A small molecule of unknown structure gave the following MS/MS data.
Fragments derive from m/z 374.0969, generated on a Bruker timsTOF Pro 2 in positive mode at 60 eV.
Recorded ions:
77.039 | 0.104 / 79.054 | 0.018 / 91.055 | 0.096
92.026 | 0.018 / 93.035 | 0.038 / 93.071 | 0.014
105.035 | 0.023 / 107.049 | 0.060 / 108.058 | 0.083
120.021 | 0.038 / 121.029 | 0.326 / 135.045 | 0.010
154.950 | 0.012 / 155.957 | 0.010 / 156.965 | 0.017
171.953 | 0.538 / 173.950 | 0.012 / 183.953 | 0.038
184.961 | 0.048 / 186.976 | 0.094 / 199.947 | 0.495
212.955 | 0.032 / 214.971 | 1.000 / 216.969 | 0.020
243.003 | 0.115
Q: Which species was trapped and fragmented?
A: [M+H]+
Q: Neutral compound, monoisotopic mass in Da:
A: 373.0889
Q: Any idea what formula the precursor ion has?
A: C16H25BrNO4+
Q: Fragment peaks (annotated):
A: 243.003 C10H12BrO2+, 214.971 C8H8BrO2+, 199.947 C7H5BrO2+, 186.976 C7H8BrO+, 171.953 C6H5BrO+, 108.058 C7H8O+, 91.055 C7H7+, 77.039 C6H5+
Q: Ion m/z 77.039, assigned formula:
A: C6H5+
Q: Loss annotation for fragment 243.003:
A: C6H13NO2
Q: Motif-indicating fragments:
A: 107.049 = hydroxybenzyl; 91.055 = benzyl/tropylium; 77.039 = phenyl
Q: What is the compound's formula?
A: C16H24BrNO4
Q: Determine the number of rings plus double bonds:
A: 5
Q: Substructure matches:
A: alcohol; methoxy; secondary amine; benzene ring; aryl bromide
Q: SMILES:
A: CCOc1cc(CNCC2(O)CCOCC2)cc(Br)c1OC
